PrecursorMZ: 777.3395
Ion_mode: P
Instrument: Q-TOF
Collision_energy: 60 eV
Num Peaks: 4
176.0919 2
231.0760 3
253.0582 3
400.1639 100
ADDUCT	[2M+Na]+
NEUTRAL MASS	377.1739
FORMULA	C22H23N3O3
FRAGMENTS	400.1639 C22H23N3NaO3+, 253.0582 C12H10N2NaO3+, 231.0760 C12H11N2O3+
RDBE	13
GROUPS	amide, benzene ring
SMILES	CCn1c(=O)c(=O)n(CC(=O)N2c3ccccc3C(C)C2C)c2ccccc21
NAME	1-[2-(2,3-dimethyl-2,3-dihydro-1H-indol-1-yl)-2-oxoethyl]-4-ethyl-1,2,3,4-tetrahydroquinoxaline-2,3-dione
